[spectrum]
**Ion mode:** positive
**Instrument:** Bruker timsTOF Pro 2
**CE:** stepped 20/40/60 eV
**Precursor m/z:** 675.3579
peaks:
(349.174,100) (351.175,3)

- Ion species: [2M+Na]+
- Elemental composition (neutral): C16H26N2O5
- Peak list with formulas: 349.174 C16H26N2NaO5+
